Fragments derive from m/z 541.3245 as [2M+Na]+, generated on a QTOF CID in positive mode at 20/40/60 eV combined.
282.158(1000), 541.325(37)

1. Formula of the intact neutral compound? C15H21N3O
2. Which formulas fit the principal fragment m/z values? 282.158 C15H21N3NaO+
